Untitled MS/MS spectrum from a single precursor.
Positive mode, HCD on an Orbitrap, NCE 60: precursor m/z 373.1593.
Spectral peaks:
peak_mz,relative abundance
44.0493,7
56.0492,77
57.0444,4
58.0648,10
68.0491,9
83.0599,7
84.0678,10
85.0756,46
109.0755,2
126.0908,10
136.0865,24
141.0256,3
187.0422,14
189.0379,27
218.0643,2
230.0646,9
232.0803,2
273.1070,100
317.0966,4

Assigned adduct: [M+H]+. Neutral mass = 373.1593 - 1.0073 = 372.1520 Da.
Elemental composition C15H19F3N6O2 (-0.4 ppm, RDBE 8), picked from 48 formulas within 5 ppm.
How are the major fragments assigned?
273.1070 C10H12F3N6+, loss of a Boc group, as isobutene + CO2 (C5H8O2)
189.0379 C6H4F3N4+, loss of C9H16N2O2
85.0756 C4H9N2+, loss of C11H11F3N4O2
58.0648 C3H8N+, loss of C12H12F3N5O2
56.0492 C3H6N+, loss of C12H14F3N5O2
Fragment-to-structure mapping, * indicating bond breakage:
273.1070 *N1CCN(c2ccc3nnc(C(F)(F)F)n3n2)CC1
189.0379 *c1ccc2nnc(C(F)(F)F)n2n1
85.0756 *N1CCN(*)CC1
Conclusion: tert-butyl 4-[3-(trifluoromethyl)-[1,2,4]triazolo[4,3-b]pyridazin-6-yl]piperazine-1-carboxylate, C15H19F3N6O2, CC(C)(C)OC(=O)N1CCN(c2ccc3nnc(C(F)(F)F)n3n2)CC1.
